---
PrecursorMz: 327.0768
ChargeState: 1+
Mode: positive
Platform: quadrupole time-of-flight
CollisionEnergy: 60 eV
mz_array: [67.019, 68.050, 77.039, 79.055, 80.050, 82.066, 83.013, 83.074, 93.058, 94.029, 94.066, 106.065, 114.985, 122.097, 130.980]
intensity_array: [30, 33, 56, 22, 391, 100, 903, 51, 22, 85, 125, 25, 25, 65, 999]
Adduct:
[M+H]+
What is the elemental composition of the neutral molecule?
C12H14N4O5S
Canonical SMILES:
O=C(O)c1cn(C2CCCN(S(=O)(=O)c3ccco3)C2)nn1
